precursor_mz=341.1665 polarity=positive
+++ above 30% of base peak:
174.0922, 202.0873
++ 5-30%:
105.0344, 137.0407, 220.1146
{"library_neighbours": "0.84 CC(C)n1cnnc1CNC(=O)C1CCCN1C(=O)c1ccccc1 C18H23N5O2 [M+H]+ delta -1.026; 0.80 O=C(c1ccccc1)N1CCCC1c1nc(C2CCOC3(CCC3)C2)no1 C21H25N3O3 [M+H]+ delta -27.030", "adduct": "[M+H]+", "formula": "C20H21FN2O2", "precursor_ion": "C20H22FN2O2+", "groups": "amide; benzene ring; pyrrolidine; aryl fluoride", "smiles": "O=C(NCCc1cccc(F)c1)C1CCCN1C(=O)c1ccccc1", "instrument": "Bruker timsTOF Pro 2", "collision_energy": "20 eV", "ccs": "176.7"}
